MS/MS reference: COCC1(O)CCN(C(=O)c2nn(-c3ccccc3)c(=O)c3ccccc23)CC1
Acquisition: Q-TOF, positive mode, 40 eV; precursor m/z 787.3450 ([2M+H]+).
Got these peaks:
strong (>30%): 376.166 [C22H22N3O3+] 394.177 [C22H24N3O4+]
medium (5-30%): 249.067 [C15H9N2O2+] 278.093 [C16H12N3O2+] 344.140 [C21H18N3O2+]
